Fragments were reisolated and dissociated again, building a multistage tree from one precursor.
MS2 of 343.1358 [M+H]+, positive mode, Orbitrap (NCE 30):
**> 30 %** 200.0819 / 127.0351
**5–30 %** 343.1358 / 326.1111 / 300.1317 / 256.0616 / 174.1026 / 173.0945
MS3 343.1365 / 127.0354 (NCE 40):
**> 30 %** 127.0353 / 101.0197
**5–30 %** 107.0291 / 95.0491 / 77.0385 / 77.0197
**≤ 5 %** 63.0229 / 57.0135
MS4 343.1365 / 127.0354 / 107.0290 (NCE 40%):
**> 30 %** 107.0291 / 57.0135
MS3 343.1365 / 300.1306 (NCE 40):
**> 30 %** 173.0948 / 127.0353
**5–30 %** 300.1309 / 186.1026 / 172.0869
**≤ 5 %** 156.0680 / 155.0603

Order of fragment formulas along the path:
C18H17F2N4O+, minus C11H12N4O gives C7H5F2+, minus FH gives C7H4F+
C18H17F2N4O+, minus CHNO gives C17H16F2N3+
1. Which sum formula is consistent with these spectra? C18H16F2N4O
2. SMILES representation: Cc1cc(NC(=O)NCc2ccc(F)c(F)c2)nn1-c1ccccc1
3. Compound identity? 1-[(3,4-difluorophenyl)methyl]-3-(5-methyl-1-phenyl-1H-pyrazol-3-yl)urea
